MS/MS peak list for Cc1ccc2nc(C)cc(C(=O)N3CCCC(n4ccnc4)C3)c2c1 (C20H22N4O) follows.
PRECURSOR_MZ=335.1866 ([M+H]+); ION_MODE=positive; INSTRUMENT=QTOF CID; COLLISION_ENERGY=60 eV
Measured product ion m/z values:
high (over 30%): 156.081
mid (5 to 30%): 115.055, 116.051, 127.055, 128.063, 129.070, 141.058, 154.066
low (up to 5%): 89.039, 140.052, 184.076
CCS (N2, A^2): 185.0
